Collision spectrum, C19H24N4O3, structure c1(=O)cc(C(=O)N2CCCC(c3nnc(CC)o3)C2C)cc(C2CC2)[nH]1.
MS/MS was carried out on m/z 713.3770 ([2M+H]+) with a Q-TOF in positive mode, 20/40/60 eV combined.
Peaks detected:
| m/z | rel. int. |
|---|---|
| 153.1029 | 33 |
| 162.0554 | 53 |
| 179.1180 | 104 |
| 357.1931 | 999 |
Ion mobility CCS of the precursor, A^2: 269.8
